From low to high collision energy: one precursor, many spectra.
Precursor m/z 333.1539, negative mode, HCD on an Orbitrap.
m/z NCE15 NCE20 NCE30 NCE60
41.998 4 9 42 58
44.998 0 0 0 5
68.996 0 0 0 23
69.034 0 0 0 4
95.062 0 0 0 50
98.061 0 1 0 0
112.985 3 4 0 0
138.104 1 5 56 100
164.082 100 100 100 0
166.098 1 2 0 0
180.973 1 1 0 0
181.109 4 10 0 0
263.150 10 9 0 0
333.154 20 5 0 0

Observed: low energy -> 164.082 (C8H10N3O-) base peak; high energy -> 138.104 (C7H12N3-) base peak.
{"adduct": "[M-H]-", "fragments": "181.109 C8H13N4O-, 164.082 C8H10N3O-, 138.104 C7H12N3-, 95.062 C5H7N2-, 68.996 CF3-, 41.998 CNO-", "formula": "C14H21F3N4O2", "smiles": "Cc1cc(CC(C)NC(=O)N2CCC(O)(C(F)(F)F)CC2)n[nH]1"}
